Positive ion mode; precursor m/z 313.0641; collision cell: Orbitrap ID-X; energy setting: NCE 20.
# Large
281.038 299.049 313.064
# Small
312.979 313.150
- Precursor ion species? [M+H]+
- So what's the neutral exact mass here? 312.0569
- Neutral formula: C16H12N2O3S
- Which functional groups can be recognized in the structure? ester, amide, methoxy, benzene ring, thiazole
- Predicted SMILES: COC(=O)c1ccc(C(=O)Nc2ccc3scnc3c2)cc1
